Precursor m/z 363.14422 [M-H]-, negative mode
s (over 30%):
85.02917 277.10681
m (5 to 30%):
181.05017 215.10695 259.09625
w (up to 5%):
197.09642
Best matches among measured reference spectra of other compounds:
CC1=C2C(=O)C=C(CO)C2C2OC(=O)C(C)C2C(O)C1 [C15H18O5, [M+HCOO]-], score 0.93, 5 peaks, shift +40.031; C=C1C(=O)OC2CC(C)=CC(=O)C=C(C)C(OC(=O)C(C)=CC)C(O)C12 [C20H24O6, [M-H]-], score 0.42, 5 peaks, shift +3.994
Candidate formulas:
C19H24O7 (-1.9 ppm), C10H23F3N6O3S (+2.9 ppm), C21H18F2N4 (+4.2 ppm); 41 CHNOPSFCl formulas within 5 ppm
Assigned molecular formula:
C19H24O7
Annotated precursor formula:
C19H23O7-
MS2 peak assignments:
277.10681 C15H17O5-, 259.09625 C15H15O4-, 215.10695 C14H15O2-, 85.02917 C4H5O2-
Unsaturation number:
8
Any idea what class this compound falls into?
Terpene lactones
Detected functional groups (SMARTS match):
ester; lactone; ketone; alcohol
Structure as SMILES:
C=C(C)C(=O)OC1CC(C)(O)C(=O)CC(O)C(C)=CC2OC(=O)C(=C)C21
Which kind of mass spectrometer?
Orbitrap ID-X
Collision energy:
15% (normalized)
